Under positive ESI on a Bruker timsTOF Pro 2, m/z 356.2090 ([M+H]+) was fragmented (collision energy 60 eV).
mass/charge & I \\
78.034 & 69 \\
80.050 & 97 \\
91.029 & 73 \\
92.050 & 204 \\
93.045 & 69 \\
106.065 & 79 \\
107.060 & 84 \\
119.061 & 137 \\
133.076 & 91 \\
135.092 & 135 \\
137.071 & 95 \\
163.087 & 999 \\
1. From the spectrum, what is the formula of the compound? C19H25N5O2
2. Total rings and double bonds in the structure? 10
3. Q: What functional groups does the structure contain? amide, aniline nitrogen, pyridine, morpholine, pyrrolidine, pyrazole
4. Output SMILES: Cn1cc(CC2CCN(C(=O)c3cc(N4CCOCC4)ccn3)C2)cn1
